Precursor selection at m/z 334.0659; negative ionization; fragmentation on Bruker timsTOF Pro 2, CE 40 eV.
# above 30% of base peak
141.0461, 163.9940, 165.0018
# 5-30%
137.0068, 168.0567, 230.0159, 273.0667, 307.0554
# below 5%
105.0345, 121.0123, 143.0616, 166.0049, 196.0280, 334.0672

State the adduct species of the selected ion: [M-H]-. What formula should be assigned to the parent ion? C18H12N3O2S-. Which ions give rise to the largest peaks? 143.0616 C9H7N2-; 141.0461 C9H5N2-. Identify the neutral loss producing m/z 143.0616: C9H5NO2S. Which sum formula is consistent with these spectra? C18H13N3O2S. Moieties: phenol; benzene ring; pyrazole; thiazole. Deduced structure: Oc1ccc(-c2csc(-c3cnn(-c4ccccc4)c3)n2)c(O)c1.
